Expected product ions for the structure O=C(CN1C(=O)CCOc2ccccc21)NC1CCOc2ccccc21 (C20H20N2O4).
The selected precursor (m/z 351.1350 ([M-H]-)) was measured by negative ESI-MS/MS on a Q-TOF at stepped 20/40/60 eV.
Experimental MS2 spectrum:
92.0272/7 <C6H4O->
93.0349/11 <C6H5O->
118.0292/9 <C7H4NO->
120.0210/10 <C7H4O2->
120.0452/25 <C7H6NO->
147.0317/11 <C8H5NO2->
158.0604/10 <C10H8NO->
176.0714/29 <C10H10NO2->
231.1136/12 <C13H15N2O2->
240.0665/9 <C14H10NO3->
268.0986/100 <C16H14NO3->
351.1354/56 <C20H19N2O4->
CCS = 180.4
